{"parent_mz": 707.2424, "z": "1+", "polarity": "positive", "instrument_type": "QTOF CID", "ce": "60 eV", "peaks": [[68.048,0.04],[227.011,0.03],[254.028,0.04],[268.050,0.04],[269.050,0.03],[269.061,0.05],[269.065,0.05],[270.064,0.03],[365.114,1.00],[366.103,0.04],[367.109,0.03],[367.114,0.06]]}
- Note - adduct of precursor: [2M+Na]+
- What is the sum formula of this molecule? C16H18N6OS
- Can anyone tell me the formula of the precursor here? C32H36N12NaO2S2+
- Functional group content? methoxy; thioether; benzene ring
- Structure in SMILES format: C=CCn1c(SCc2cn(C)nn2)nnc1-c1ccccc1OC
- Name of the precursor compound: 3-(2-methoxyphenyl)-5-{[(1-methyl-1H-1,2,3-triazol-4-yl)methyl]sulfanyl}-4-(prop-2-en-1-yl)-4H-1,2,4-triazole
